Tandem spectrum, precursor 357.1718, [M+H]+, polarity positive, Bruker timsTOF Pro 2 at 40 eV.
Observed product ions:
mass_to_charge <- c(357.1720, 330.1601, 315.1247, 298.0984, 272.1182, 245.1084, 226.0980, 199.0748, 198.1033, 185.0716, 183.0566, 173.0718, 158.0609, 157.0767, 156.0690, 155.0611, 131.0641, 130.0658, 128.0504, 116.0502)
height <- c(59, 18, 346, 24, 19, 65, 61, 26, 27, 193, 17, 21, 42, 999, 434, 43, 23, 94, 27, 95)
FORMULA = C22H20N4O
SMILES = CC(C)N(Cc1ccc(C#N)cc1)C(=O)c1cnnc(-c2ccccc2)c1
NAME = N-[(4-cyanophenyl)methyl]-6-phenyl-N-(propan-2-yl)pyridazine-4-carboxamide
